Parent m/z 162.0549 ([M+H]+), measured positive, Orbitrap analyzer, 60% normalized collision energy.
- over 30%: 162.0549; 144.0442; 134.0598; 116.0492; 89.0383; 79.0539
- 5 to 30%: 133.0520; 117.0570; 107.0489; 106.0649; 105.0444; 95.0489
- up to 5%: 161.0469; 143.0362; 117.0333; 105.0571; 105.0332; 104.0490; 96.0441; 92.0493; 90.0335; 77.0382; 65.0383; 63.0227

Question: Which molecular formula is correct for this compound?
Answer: C9H7NO2
Question: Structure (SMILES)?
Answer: n1cc(O)cc2cccc(O)c12
Question: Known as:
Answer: Jineol
